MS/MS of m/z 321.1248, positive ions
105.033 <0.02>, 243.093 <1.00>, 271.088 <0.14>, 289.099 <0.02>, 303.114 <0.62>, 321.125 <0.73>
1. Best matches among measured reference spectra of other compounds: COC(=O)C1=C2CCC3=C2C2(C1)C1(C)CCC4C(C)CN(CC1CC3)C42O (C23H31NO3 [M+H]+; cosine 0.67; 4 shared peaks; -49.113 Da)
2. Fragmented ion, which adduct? [M+H]+
3. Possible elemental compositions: C16H17FN2O4 (+0.9 ppm), C12H16N8OS (+2.3 ppm), C19H16F4 (-4.0 ppm); 30 CHNOPSFCl formulas within 5 ppm
4. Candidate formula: C16H17FN2O4
5. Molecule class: Benzene and substituted derivatives / Halobenzenes
6. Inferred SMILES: COC(=O)C1C(c2cccc(F)c2)c2c([nH][nH]c2=O)CC1(C)O
7. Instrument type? Orbitrap ID-X
8. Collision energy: 20% (normalized)
